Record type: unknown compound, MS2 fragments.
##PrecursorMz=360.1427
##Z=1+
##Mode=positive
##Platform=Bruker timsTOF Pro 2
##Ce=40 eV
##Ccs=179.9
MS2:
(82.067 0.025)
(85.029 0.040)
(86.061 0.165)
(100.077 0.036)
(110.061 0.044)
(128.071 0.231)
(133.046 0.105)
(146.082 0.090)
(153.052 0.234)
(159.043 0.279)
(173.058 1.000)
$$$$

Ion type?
[M+H]+
Uncharged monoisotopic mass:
359.1344
The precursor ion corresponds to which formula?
C17H21F3NO4+
Product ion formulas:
173.058 C9H8F3+, 159.043 C8H6F3+, 146.082 C6H12NO3+, 128.071 C6H10NO2+, 86.061 C4H8NO+
Molecular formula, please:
C17H20F3NO4
Structure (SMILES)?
CC(CC(=O)N1CCOC(CC(=O)O)C1)c1ccc(C(F)(F)F)cc1
Common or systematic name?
2-(4-{3-[4-(trifluoromethyl)phenyl]butanoyl}morpholin-2-yl)acetic acid
